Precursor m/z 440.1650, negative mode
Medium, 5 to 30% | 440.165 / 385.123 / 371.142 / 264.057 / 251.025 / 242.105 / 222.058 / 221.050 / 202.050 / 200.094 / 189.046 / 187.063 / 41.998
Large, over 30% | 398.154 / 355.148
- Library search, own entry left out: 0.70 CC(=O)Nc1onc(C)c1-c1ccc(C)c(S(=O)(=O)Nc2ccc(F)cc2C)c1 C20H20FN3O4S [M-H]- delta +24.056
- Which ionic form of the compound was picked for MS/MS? [M-H]-
- Suggest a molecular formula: C23H27N3O4S
- Main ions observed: 398.154 C21H24N3O3S-; 355.148 C20H23N2O2S-; 242.105 C14H14N2O2-
- Do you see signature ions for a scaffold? 41.998 = cyanate
- Compound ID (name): N-(3-ETHYL-4-{4-METHYL-3-[(2,4,6-TRIMETHYLPHENYL)SULFAMOYL]PHENYL}-1,2-OXAZOL-5-YL)ACETAMIDE
- Structure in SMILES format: C(C)(=O)Nc1onc(CC)c1-c1ccc(C)c(S(=O)(=O)Nc2c(C)cc(C)cc2C)c1
- Instrument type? Orbitrap ID-X
- Which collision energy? NCE 30%
